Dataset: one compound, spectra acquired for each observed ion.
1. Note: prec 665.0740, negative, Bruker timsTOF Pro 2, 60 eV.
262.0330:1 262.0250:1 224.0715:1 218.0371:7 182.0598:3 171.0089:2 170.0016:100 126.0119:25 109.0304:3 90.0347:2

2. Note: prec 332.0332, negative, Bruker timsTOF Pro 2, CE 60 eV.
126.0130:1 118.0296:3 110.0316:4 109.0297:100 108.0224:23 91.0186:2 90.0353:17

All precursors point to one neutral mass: 333.0406 from 665.0740 as [2M-H]-, 333.0405 from 332.0332 as [M-H]-.
Formula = C16H12ClNO5
Fragments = from the [2M-H]- precursor, 170.0016 C7H5ClNO2-; 126.0119 C6H5ClN-; 109.0304 C6H5O2-
Smiles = c1c(Cl)cc(C(=O)O)cc1NC(=O)C1COc2ccccc2O1
